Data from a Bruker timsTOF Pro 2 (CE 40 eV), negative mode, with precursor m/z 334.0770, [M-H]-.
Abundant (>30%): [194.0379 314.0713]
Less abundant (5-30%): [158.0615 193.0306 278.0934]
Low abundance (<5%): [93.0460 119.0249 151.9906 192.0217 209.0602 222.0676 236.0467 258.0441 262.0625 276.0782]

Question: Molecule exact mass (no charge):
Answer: 335.0837
Question: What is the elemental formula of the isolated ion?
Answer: C16H14ClFN3O2-
Question: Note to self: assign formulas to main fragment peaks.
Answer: 314.0713 C16H13ClN3O2-, 278.0934 C16H12N3O2-, 236.0467 C13H6N3O2-, 194.0379 C10H9ClNO-, 158.0615 C10H8NO-
Question: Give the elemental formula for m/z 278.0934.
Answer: C16H12N3O2-
Question: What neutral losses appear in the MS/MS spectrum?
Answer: FH (hydrogen fluoride) to 314.0713
Question: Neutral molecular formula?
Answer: C16H15ClFN3O2
Question: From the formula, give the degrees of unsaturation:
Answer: 10
Question: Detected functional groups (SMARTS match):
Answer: amide; benzene ring; pyridine; aryl chloride
Question: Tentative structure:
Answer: CC(C)(F)C(=O)Nc1ccc(C(=O)Nc2cccnc2)c(Cl)c1
